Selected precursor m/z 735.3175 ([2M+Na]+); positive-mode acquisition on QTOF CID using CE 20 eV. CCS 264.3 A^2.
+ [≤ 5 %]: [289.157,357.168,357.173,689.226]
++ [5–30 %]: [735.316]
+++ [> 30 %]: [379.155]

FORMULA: C19H21FN4O2
